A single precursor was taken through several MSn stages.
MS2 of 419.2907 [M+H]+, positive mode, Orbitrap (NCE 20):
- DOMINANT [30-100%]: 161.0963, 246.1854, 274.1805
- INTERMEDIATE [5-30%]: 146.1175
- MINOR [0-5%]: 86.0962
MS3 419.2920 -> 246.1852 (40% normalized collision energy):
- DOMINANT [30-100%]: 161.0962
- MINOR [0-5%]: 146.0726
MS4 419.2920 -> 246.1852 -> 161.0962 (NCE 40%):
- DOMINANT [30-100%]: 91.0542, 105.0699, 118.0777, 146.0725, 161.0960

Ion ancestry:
C24H39N2O4+ -(C8H15NO3)-> C16H24NO+ -(C5H11N)-> C11H13O+
1. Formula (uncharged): C24H38N2O4
2. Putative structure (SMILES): COC(=O)C(CC(C)C)NC(=O)C(CC(C)C)NC(=O)c1ccc(C(C)(C)C)cc1
